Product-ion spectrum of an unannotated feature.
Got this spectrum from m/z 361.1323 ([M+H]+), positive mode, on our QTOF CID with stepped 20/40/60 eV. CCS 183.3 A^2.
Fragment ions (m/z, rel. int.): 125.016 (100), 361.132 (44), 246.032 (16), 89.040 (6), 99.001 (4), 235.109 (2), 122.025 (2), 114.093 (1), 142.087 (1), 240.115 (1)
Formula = C19H21ClN2O3
Groups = amide; benzene ring; pyridine; aryl chloride
Smiles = CN(CC1CCCO1)C(=O)c1ccc(=O)n(Cc2ccccc2Cl)c1
